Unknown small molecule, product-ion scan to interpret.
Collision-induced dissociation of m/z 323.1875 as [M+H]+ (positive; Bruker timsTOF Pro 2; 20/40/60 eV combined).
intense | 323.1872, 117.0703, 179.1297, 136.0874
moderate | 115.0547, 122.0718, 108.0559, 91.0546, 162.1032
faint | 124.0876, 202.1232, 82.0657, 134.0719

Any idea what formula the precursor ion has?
C19H23N4O+
Write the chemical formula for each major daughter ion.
179.1297 C9H15N4+; 136.0874 C7H10N3+; 122.0718 C6H8N3+; 117.0703 C9H9+; 115.0547 C9H7+
Determine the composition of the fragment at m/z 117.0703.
C9H9+
What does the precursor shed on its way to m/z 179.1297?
C10H8O
Structurally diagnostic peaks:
91.0546 = benzyl/tropylium
Molecular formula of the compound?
C19H22N4O
Suggested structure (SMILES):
c12ccccc1CCC2C(=O)N1CCCN(c2cccnn2)CC1
